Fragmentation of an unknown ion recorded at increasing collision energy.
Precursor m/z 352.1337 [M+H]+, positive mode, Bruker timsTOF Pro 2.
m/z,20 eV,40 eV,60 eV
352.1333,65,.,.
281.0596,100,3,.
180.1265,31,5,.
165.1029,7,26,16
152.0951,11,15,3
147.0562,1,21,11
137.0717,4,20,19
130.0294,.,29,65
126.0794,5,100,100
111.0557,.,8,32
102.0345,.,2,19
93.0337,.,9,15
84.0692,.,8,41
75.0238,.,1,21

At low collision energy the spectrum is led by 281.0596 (C12H13N2O4S+); at high energy, 126.0794 (C6H10N2O+) takes over.
1. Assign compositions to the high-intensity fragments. 281.0596 C12H13N2O4S+, 147.0562 C8H7N2O+, 126.0794 C6H10N2O+, 111.0557 C5H7N2O+, 93.0337 C6H5O+, 84.0692 C4H8N2+, 75.0238 C6H3+
2. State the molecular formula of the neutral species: C16H21N3O4S
3. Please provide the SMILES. CC(C)c1nnc(COc2ccc(S(=O)(=O)NCC3CC3)cc2)o1
